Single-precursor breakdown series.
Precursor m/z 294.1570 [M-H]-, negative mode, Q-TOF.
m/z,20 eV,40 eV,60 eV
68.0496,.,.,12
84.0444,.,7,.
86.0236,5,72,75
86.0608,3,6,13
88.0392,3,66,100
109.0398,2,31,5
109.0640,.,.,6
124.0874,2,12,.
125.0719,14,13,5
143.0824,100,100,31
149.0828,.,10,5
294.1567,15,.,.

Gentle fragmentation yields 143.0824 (C6H11N2O2-) as the main ion, while stronger fragmentation makes 88.0392 (C3H6NO2-) the main ion.
1. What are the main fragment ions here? 149.0828 C7H9N4-; 143.0824 C6H11N2O2-; 125.0719 C6H9N2O-; 124.0874 C6H10N3-; 109.0398 C5H5N2O-; 88.0392 C3H6NO2-; 86.0608 C4H8NO-; 86.0236 C3H4NO2-
2. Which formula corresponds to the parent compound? C13H21N5O3
3. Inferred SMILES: c1(NC(=O)N2CCOC(C(=O)NC)C2)cc(CC)nn1C
